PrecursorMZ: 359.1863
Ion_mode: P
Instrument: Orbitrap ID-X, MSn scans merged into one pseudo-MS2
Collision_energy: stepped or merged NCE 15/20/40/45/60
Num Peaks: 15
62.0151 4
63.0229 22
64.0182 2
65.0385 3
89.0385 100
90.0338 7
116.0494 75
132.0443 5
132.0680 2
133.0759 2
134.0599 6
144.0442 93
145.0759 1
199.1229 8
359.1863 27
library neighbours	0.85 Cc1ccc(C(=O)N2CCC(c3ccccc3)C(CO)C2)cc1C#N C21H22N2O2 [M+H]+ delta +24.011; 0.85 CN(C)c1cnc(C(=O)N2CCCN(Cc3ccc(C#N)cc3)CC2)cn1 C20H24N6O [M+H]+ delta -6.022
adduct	[M+H]+
neutral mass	358.1794
formula	C22H22N4O
fragments	144.0442 C9H6NO+, 116.0494 C8H6N+, 89.0385 C7H5+
smiles	Cc1cc(C#N)ccc1C(=O)N1CCC(Cc2nc3ccccc3[nH]2)CC1
